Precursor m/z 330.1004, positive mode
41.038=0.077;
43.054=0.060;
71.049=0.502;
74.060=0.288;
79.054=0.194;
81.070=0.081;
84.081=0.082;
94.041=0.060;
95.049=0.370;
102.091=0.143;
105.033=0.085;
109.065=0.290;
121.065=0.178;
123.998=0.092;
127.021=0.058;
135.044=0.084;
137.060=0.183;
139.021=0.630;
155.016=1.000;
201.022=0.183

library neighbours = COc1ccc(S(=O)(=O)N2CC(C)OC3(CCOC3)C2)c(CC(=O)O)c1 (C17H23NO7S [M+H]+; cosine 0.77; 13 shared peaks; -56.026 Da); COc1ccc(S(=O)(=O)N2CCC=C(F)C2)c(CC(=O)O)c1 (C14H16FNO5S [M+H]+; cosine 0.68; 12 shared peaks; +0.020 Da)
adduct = [M+H]+
neutral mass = 329.0933
candidate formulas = C14H19NO6S (-0.6 ppm), C9H18Cl2FN7O (-0.8 ppm), C11H17F2NO8 (+2.7 ppm), C9H14F3N5O5 (-4.8 ppm); 29 CHNOPSFCl formulas within 5 ppm
formula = C14H19NO6S
rdbe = 6
smiles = COc1ccc(S(=O)(=O)N(C)C2CCOC2)c(CC(=O)O)c1
instrument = Orbitrap ID-X
collision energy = NCE 60
